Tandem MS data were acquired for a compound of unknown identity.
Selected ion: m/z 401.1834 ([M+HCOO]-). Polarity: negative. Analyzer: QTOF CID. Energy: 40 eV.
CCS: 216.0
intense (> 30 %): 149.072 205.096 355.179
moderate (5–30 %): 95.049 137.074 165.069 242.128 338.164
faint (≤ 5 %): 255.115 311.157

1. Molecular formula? C19H24N4O3
2. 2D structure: O=C(NCC1CC(c2nc(C3CC3)no2)CC1O)c1cccn1C1CC1
